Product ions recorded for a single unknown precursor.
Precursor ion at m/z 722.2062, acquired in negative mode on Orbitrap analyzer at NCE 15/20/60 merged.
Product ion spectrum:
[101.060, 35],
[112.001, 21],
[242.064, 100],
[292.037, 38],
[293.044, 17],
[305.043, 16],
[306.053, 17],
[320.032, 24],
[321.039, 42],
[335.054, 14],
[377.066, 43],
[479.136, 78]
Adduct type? [M-H]-. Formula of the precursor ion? C34H35F3NO13-. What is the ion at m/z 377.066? C21H13O7-. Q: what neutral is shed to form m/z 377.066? C13H22F3NO6. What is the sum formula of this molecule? C34H36F3NO13. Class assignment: Phenylpropanoids and polyketides / Anthracyclines. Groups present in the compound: ester, amide, ketone, phenol, alcohol, methoxy, benzene ring. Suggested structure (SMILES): c1(O)c2c(c(O)c3c1C(OC1CC(NC(=O)C(F)(F)F)C(O)C(C)O1)CC(O)(C(=O)COC(=O)CCCC)C3)C(=O)c1cccc(OC)c1C2=O. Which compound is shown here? Valrubicin.
